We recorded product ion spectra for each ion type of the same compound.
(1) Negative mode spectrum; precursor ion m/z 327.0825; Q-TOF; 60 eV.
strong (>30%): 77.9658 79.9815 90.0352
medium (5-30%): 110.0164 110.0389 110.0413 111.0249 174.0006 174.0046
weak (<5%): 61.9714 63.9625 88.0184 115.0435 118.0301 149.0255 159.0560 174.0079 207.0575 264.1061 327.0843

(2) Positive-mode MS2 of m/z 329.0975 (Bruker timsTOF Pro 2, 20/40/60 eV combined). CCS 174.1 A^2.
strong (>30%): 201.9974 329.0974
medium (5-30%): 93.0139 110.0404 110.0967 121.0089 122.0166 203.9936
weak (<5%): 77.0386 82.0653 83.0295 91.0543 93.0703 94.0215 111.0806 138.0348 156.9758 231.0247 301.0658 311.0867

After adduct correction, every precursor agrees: 328.0898 from 327.0825 as [M-H]-, 328.0902 from 329.0975 as [M+H]+.
1. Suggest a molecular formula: C14H17FN2O4S
2. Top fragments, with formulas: from the [M+H]+ precursor, 201.9974 C7H5FNO3S+, 122.0166 C7H3FO+, 121.0089 C7H2FO+, 110.0967 C7H12N+, 93.0139 C6H2F+
3. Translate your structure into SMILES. c1cc(S(N)(=O)=O)cc(C(=O)N2CCCC23CCOC3)c1F
